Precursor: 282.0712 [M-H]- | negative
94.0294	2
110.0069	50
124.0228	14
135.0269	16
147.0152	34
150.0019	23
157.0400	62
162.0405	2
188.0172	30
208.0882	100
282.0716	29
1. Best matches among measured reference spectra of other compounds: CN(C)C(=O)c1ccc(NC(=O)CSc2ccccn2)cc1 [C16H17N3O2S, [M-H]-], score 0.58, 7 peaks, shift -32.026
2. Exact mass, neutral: 283.0779
3. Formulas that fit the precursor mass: C15H13N3OS (+1.9 ppm), C13H18NO2PS (-3.9 ppm), C12H11F2N3O3 (+5.8 ppm), C9H16Cl2FN5 (+6.3 ppm); 35 CHNOPSFCl formulas within 10 ppm
4. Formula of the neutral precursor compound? C15H13N3OS
5. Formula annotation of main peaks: 188.0172 C10H6NOS-; 157.0400 C9H5N2O-; 150.0019 C7H4NOS-; 147.0152 C8H5NS-; 124.0228 C6H6NS-; 110.0069 C5H4NS-
6. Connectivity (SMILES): C(Sc1ccccn1)C(=O)Nc1ccc(CC#N)cc1
7. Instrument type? Bruker timsTOF Pro 2
8. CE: 20 eV
9. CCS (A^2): 170.7
